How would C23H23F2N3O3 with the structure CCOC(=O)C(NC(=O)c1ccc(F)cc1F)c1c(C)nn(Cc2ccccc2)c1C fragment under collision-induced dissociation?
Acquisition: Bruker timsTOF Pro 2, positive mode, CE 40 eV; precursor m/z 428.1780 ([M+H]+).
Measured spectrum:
strong (>30%): 91.055
medium (5-30%): 122.072 141.015 [C7H3F2O+] 187.124 271.145 [C16H19N2O2+] 291.082
weak (<5%): 109.077 181.098 [C9H13N2O2+] 199.123 [C13H15N2+]
Ion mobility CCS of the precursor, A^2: 203.0
